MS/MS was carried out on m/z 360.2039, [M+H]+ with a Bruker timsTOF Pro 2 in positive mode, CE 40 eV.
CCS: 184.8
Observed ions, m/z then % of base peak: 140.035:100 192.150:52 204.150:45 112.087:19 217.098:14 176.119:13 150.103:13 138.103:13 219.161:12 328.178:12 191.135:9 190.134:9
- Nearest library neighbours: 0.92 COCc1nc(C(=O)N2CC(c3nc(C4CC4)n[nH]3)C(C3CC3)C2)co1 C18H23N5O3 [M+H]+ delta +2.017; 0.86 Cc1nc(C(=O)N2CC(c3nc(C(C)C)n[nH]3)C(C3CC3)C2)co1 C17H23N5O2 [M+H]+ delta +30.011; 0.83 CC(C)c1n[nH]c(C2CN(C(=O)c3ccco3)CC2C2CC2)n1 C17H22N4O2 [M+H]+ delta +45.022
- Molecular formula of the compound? C18H25N5O3
- Main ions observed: 217.098 C12H13N2O2+, 204.150 C12H18N3+, 192.150 C11H18N3+, 140.035 C6H6NO3+, 112.087 C5H10N3+
- SMILES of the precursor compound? C1CC1C1CN(C(=O)c2coc(COC)n2)CC1c1nc(C(C)C)n[nH]1
